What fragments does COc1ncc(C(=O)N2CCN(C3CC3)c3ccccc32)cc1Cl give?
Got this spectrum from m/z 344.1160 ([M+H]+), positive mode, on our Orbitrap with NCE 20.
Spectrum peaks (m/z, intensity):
170.0002	999
173.1073	72
174.1151	88
344.1159	108
